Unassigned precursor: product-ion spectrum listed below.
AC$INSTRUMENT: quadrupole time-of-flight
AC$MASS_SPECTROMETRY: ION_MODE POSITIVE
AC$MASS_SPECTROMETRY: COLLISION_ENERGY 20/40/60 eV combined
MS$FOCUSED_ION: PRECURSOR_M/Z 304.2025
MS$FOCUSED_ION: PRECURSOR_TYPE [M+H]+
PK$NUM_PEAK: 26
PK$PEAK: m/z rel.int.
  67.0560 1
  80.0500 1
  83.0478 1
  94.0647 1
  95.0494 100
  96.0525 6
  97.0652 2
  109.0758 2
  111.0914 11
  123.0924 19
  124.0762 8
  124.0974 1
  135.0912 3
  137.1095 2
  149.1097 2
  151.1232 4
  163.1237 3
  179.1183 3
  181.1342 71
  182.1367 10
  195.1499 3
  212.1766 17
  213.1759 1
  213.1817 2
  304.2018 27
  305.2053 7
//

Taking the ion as [M+H]+, the neutral mass is 304.2025 - 1.0073 = 303.1952 Da.
My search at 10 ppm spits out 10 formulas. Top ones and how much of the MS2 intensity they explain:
C17H25N3O2 +1.8 ppm, 89%
C14H26FN3O3 -2.0 ppm, 87%
C10H22FN9O +6.9 ppm, 91%
C14H29N3O2S -9.3 ppm, 85%
Parsimony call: C17H25N3O2 (+1.8 ppm, RDBE 7) beats C10H22FN9O, which covers the fragments equally but needs more heteroatom kinds.
Identify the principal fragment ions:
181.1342 C10H17N2O+, loss of C7H9NO
179.1183 C10H15N2O+, loss of C7H11NO
151.1232 C9H15N2+, loss of C8H11NO2
135.0912 C8H11N2+, loss of C9H15NO2
124.0762 C7H10NO+, loss of C10H16N2O
123.0924 C7H11N2+, loss of C10H15NO2
111.0914 C6H11N2+, loss of C11H15NO2
95.0494 C6H7O+, loss of C11H19N3O
Assign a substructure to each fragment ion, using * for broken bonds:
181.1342 *C1CCOC1c1c(C)nn(C)c1C
179.1183 *C1CCOC1c1c(C)nn(C)c1C
124.0762 *CNCc1ccoc1C
123.0924 *C(*)c1c(C)nn(C)c1C
This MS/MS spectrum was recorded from Cc1nn(C)c(C)c1C1OCCC1CNCc1ccoc1C, which has the formula C17H25N3O2.
